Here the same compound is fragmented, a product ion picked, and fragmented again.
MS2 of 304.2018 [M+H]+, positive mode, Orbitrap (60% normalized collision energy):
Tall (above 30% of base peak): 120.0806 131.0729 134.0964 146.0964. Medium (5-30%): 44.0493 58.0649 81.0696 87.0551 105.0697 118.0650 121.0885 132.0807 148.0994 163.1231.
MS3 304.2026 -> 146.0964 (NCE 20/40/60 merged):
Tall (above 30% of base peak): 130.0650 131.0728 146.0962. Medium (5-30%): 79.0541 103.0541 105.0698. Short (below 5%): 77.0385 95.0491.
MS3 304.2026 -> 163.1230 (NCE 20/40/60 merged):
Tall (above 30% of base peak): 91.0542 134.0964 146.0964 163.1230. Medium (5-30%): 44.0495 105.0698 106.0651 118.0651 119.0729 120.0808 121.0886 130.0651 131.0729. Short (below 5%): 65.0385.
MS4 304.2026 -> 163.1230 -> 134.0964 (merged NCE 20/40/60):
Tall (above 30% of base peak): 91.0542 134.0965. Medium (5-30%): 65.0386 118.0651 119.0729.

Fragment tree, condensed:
C17H26N3O2+ -(C7H14N2O2)-> C10H12N+
C17H26N3O2+ -(C7H11NO2)-> C10H15N2+ -(CH3N)-> C9H12N+
{"formula": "C17H25N3O2", "smiles": "O=C(NC1CCC(O)CC1)N1CCN(C)c2ccccc2C1"}
